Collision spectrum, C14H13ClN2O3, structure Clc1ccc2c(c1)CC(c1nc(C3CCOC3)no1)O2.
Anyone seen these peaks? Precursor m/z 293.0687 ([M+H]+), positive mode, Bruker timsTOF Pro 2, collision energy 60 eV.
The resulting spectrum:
89.0399[22.1] C7H5+|96.0452[3.8]|99.0006[11.9] C5H4Cl+|125.0161[100.0] C7H6Cl+
